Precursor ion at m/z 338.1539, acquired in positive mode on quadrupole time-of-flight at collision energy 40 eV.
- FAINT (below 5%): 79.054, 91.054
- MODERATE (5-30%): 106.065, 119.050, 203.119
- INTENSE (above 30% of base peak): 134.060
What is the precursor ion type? [M+H]+. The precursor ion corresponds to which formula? C16H24N3O3S+. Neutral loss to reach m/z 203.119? C4H9NO2S. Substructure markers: 91.054 = benzyl/tropylium. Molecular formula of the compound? C16H23N3O3S. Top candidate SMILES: NC(=O)c1cccc(CN2CCC(S(=O)(=O)N3CCCC3)C2)c1.
